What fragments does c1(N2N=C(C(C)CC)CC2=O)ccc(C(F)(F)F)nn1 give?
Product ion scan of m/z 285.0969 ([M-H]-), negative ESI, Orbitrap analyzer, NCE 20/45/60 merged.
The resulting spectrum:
S (>30%) at m/z 285.097.
M (5-30%) at m/z 162.028	237.084	255.049.
W (<5%) at m/z 94.009	197.071	207.037	217.078.
